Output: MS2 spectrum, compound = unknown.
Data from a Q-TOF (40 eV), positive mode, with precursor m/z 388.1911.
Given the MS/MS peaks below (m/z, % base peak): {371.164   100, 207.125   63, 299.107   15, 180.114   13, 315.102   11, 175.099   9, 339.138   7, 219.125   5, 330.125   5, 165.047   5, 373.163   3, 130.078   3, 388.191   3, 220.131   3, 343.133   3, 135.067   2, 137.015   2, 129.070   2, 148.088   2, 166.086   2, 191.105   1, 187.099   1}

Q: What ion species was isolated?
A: [M+H]+
Q: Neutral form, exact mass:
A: 387.1826
Q: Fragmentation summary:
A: 371.164 C20H24ClN4O+; 339.138 C19H20ClN4+; 330.125 C17H19ClN4O+; 315.102 C16H16ClN4O+; 299.107 C16H16ClN4+; 219.125 C11H15N4O+; 180.114 C9H14N3O+; 175.099 C9H11N4+
Q: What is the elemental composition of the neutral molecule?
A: C20H26ClN5O
Q: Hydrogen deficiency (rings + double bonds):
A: 10
Q: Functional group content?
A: methoxy; primary amine; aniline nitrogen; benzene ring; pyrrolidine; pyrimidine; aryl chloride
Q: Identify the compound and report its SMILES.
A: COC1CC(CN)N(c2cc(NCC3(c4cccc(Cl)c4)CC3)ncn2)C1
